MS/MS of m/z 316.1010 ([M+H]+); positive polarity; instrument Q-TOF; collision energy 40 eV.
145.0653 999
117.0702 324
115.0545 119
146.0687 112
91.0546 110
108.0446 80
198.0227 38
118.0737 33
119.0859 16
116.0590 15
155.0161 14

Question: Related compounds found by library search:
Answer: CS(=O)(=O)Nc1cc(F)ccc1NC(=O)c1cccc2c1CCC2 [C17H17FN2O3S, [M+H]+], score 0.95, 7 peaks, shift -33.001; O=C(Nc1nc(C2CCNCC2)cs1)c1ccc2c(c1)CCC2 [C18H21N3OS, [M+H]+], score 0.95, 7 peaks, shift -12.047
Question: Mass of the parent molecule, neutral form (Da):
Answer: 315.0929
Question: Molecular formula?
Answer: C17H17NO3S
Question: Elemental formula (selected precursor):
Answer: C17H18NO3S+
Question: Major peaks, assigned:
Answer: 145.0653 C10H9O+; 117.0702 C9H9+; 115.0545 C9H7+
Question: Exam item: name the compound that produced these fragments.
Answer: N-(4-methanesulfonylphenyl)-2,3-dihydro-1H-indene-5-carboxamide
Question: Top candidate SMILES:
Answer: CS(=O)(=O)c1ccc(NC(=O)c2ccc3c(c2)CCC3)cc1
